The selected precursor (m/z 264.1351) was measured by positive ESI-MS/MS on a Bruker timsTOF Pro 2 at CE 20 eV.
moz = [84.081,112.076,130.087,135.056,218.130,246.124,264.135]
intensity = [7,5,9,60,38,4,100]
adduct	[M+H]+
candidate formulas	C13H17N3O3 (+3.2 ppm), C13H17F4N (-7.2 ppm), C8H17F4N3O2 (+8.1 ppm); 12 CHNOPSFCl formulas within 10 ppm
formula	C13H17N3O3
fragments	218.130 C12H16N3O+; 135.056 C7H7N2O+; 130.087 C6H12NO2+; 112.076 C6H10NO+; 84.081 C5H10N+
smiles	N1(C(=O)c2cc(C3CC3)[nH]n2)CCC(C)(C(=O)O)C1
name	1-(5-cyclopropyl-1H-pyrazole-3-carbonyl)-3-methylpyrrolidine-3-carboxylic acid
